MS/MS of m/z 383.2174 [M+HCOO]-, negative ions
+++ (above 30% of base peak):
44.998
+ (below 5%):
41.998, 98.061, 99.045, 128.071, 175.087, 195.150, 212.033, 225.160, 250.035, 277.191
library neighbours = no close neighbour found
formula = C18H30N2O4
fragments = 225.160 C12H21N2O2-
smiles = CC1(CNC(=O)C2CCCOC2)CCN(C(=O)C2CCCOC2)C1
instrument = Orbitrap ID-X
collision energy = 60% (normalized)
